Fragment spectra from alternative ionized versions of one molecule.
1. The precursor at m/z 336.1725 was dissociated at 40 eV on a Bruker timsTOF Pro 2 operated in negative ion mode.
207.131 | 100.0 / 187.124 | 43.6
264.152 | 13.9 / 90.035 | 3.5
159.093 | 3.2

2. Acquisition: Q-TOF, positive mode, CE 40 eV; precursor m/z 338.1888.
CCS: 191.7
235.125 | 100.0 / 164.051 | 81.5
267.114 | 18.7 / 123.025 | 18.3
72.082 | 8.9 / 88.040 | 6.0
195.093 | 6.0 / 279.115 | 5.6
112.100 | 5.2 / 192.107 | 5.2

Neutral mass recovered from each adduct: 337.1798 from 336.1725 as [M-H]-; 337.1815 from 338.1888 as [M+H]+.
1. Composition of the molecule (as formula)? C17H24FN3O3
2. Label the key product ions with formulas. from the [M-H]- precursor, 264.152 C14H19FN3O-; 207.131 C12H16FN2-; 187.124 C12H15N2-; 159.093 C10H11N2-; 90.035 C6H4N-
3. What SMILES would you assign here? CCN1CCN(c2ccc(C(=O)N(C)CCC(=O)O)cc2F)CC1
